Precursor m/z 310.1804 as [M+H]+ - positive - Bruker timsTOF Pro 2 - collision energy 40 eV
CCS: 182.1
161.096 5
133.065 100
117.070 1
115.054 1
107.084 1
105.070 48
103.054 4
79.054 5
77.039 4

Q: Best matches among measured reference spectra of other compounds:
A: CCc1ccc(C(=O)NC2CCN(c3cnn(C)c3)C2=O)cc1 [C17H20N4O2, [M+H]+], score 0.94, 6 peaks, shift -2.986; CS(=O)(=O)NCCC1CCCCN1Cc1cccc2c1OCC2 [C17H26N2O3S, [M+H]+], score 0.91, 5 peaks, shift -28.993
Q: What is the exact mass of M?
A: 309.1729
Q: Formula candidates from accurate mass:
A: C11H25FN5O2P (+0.4 ppm), C20H23NO2 (+0.8 ppm), C12H28ClN5S (-7.3 ppm), C9H23N7O5 (-9.5 ppm), C8H20F5N7 (+10.0 ppm); 22 CHNOPSFCl formulas within 10 ppm
Q: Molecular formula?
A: C20H23NO2
Q: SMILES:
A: CCOc1cccc(C2CC2NC(=O)c2ccc(C)c(C)c2)c1
